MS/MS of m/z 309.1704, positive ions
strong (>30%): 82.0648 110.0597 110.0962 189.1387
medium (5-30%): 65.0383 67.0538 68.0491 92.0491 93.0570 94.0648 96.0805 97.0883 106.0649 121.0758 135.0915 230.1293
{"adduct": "[M+H]+", "candidate_formulas": "C8H18F2N10O (-0.6 ppm), C14H25FO6 (-1.3 ppm), C18H20N4O (-1.9 ppm), C11H17FN10 (+3.1 ppm), C15H29FOS2 (-4.1 ppm); 12 CHNOPSFCl formulas within 5 ppm", "formula": "C18H20N4O", "fragments": "189.1387 C12H17N2+, 110.0962 C7H12N+, 110.0597 C6H8NO+", "rdbe": "11", "groups": "tertiary amine, nitrile, pyridine, piperidine", "smiles": "N#Cc1ccnc(OCC2CCN(Cc3cccnc3)CC2)c1", "instrument": "Orbitrap ID-X", "collision_energy": "60% (normalized)"}
